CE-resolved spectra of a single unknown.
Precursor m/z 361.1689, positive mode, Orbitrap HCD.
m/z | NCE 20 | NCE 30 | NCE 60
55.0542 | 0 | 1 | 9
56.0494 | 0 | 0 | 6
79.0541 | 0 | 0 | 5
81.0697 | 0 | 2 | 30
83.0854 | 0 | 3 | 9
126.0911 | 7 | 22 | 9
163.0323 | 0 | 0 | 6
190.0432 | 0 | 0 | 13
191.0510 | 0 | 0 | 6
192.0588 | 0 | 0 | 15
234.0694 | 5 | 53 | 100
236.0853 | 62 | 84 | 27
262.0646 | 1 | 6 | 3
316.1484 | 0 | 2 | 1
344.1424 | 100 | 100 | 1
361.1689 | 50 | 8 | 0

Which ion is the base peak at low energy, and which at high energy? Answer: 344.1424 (C18H22N3O2S+) and 234.0694 (C11H12N3OS+), respectively.
Fragmented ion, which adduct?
[M+H]+
Main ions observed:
344.1424 C18H22N3O2S+; 236.0853 C11H14N3OS+; 234.0694 C11H12N3OS+; 192.0588 C9H10N3S+; 190.0432 C9H8N3S+; 126.0911 C7H12NO+; 81.0697 C6H9+
Molecular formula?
C18H24N4O2S
Any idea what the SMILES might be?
NC1CCCC(C(=O)Nc2ccc3nc(N4CCOCC4)sc3c2)C1
